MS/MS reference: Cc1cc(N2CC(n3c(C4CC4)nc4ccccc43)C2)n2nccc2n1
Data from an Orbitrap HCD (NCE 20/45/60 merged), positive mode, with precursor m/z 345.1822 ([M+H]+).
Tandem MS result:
# strong (> 30 %)
345.1822 [C20H21N6+]
# medium (5–30 %)
156.0680 [C10H8N2+]	161.0821 [C8H9N4+]	169.0760 [C11H9N2+]	171.0917 [C11H11N2+]	185.1074 [C12H13N2+]	187.0978 [C10H11N4+]	197.1073 [C13H13N2+]
# weak (≤ 5 %)
93.0446	105.0446	108.0555	119.0602 [C7H7N2+]	132.0555 [C7H6N3+]	134.0711 [C7H8N3+]	146.0712 [C8H8N3+]	160.0868 [C9H10N3+]	170.0840 [C11H10N2+]	172.0743 [C9H8N4+]	182.0838 [C12H10N2+]	183.0916 [C12H11N2+]
